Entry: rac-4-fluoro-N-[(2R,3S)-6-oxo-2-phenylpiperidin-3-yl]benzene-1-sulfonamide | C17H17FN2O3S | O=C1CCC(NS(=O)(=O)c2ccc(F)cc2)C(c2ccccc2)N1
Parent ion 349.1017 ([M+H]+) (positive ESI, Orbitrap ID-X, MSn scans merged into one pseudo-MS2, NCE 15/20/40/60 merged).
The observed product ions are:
(117.0572 28) | (123.0352 27) | (132.0807 33) | (144.0807 32)
(146.0963 58) | (158.9911 27) | (173.0836 40) | (190.1101 100)
